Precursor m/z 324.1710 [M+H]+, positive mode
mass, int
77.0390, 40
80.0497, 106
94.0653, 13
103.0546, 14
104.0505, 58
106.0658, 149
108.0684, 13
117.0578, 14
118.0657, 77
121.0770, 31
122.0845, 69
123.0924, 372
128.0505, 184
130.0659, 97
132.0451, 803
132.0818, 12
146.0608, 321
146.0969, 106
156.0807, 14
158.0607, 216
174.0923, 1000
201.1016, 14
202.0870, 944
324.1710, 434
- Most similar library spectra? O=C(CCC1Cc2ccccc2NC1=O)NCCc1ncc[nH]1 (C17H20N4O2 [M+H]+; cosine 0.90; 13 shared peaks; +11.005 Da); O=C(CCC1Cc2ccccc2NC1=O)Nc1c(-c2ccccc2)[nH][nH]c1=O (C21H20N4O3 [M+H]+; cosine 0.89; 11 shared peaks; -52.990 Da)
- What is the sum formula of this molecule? C19H21N3O2
- Annotate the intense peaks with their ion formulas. 202.0870 C12H12NO2+, 174.0923 C11H12NO+, 158.0607 C10H8NO+, 146.0608 C9H8NO+, 132.0451 C8H6NO+, 128.0505 C9H6N+, 123.0924 C7H11N2+, 106.0658 C7H8N+
- Elucidated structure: CC(NC(=O)CCC1Cc2ccccc2NC1=O)c1ccncc1
- Which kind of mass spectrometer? Bruker timsTOF Pro 2
- Collision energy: stepped 20/40/60 eV
- CCS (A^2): 183.0
